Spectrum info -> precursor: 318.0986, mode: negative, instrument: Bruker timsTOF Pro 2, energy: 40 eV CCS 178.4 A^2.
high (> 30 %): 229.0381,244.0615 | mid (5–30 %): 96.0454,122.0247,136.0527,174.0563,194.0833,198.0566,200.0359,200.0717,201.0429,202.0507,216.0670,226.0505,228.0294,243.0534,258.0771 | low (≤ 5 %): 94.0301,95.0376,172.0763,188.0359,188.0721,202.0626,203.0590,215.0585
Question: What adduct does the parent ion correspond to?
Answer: [M-H]-
Question: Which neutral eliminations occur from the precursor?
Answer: C3H6O2 (C3H6O2 (methyl acetate or propionic acid)) to 244.0615
Question: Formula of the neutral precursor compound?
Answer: C16H17NO6
Question: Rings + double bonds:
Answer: 9
Question: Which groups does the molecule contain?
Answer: carboxylic acid, amide, methoxy, benzene ring, furan
Question: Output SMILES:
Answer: COc1cc(C)c(C(=O)NCc2ccc(C(=O)O)o2)cc1OC
Question: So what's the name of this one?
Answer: 5-{[(4,5-dimethoxy-2-methylphenyl)formamido]methyl}furan-2-carboxylic acid
